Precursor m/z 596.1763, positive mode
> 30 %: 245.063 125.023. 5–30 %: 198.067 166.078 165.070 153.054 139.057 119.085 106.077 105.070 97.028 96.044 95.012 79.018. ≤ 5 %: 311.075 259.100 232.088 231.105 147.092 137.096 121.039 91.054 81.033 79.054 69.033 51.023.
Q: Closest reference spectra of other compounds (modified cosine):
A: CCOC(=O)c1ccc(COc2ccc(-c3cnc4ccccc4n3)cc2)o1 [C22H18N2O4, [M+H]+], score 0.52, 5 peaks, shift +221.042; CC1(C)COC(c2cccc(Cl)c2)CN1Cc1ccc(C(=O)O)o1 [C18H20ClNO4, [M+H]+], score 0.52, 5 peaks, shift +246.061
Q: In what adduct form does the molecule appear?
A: [M+H]+
Q: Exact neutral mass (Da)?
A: 595.1698
Q: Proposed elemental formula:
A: C31H33NO7S2
Q: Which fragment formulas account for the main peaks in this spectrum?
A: 245.063 C14H13O2S+; 166.078 C13H10+; 153.054 C8H9O3+; 125.023 C6H5O3+; 97.028 C5H5O2+
Q: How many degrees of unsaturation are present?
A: 16
Q: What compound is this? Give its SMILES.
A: CCOC(=O)c1ccc(CN(Cc2ccc(-c3cccc(S(C)(=O)=O)c3)cc2)S(=O)(=O)c2c(C)cc(C)cc2C)o1
Q: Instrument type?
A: Orbitrap ID-X
Q: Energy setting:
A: NCE 60
